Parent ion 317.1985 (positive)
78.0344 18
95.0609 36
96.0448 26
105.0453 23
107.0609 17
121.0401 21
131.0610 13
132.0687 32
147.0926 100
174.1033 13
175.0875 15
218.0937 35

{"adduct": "[M+H-CH3OH]+", "neutral_mass": "348.2161", "formula": "C18H28N4O3", "name": "3-[(2S,4R)-2-(hydroxymethyl)-4-methoxypyrrolidin-1-yl]-1-[4-(pyridin-2-yl)piperazin-1-yl]propan-1-one", "smiles": "COC1CC(CO)N(CCC(=O)N2CCN(c3ccccn3)CC2)C1", "instrument": "Bruker timsTOF Pro 2", "collision_energy": "60 eV", "ccs": "181.9"}
